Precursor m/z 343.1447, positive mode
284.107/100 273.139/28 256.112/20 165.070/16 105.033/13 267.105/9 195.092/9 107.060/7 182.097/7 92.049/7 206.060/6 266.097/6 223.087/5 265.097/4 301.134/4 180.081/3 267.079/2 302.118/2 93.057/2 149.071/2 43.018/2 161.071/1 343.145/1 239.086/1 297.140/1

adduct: [M+H]+
formula: C22H18N2O2
fragments: 284.107 C20H14NO+, 273.139 C19H17N2+, 256.112 C19H14N+
groups: lactam; benzene ring
smiles: CC1=NN(c2ccccc2)C(=O)C(c2ccccc2)(c2ccccc2)O1
name: 2-methyl-4,6,6-triphenyl-4H-1,3,4-oxadiazin-5(6H)-one
instrument: Orbitrap ID-X
collision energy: NCE 30
